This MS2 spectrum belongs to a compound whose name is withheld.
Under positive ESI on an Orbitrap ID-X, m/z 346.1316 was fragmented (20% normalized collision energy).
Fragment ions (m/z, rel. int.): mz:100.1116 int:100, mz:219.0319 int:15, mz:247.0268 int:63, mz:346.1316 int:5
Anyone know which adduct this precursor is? [M+H]+
Enter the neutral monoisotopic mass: 345.1244
Product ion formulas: 247.0268 C12H8ClN2O2+, 219.0319 C11H8ClN2O+, 100.1116 C6H14N+
Single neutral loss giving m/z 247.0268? C6H13N
Composition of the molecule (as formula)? C18H20ClN3O2
How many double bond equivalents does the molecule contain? 10
What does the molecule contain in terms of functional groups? amide, benzene ring, aryl chloride
Structure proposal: O=C(Cn1nc(-c2ccc(Cl)cc2)ccc1=O)N1CCCCCC1
Compound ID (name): 2-(2-(azepan-1-yl)-2-oxoethyl)-6-(4-chlorophenyl)pyridazin-3(2H)-one
